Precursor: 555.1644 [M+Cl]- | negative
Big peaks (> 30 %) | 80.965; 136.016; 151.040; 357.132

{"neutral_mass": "520.1945", "candidate_formulas": "C26H32O11 (+1.0 ppm), C20H33FN6O5S2 (+2.3 ppm), C20H33F5N4O2S2 (-2.9 ppm); 207 CHNOPSFCl formulas within 5 ppm", "formula": "C26H32O11", "fragments": "151.040 C8H7O3-; 136.016 C7H4O3-", "np_class": "Shikimates and Phenylpropanoids / Lignans / Furofuranoid lignans", "name": "Symplocosin", "smiles": "C1(c2ccc(OC3OC(CO)C(O)C(O)C3O)c(OC)c2)OCC2C(c3ccc(O)c(OC)c3)OCC12", "reported_from": "Cistanche tubulosa, Cistanche phelypaea and others", "instrument": "Orbitrap ID-X", "collision_energy": "merged NCE 20/30/60"}
